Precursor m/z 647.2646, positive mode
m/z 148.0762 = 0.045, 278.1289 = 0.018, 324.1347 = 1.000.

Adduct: [2M+H]+
Formula: C18H17N3O3
Precursor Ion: C36H35N6O6+
Fragments: 324.1347 C18H18N3O3+; 148.0762 C9H10NO+
Groups: ester, aniline nitrogen, benzene ring
Smiles: CN(C)c1cccc(C(=O)OCc2nnc(-c3ccccc3)o2)c1
Name: (5-phenyl-1,3,4-oxadiazol-2-yl)methyl 3-(dimethylamino)benzoate
Instrument: Bruker timsTOF Pro 2
Collision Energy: 20 eV
Ccs: 239.4
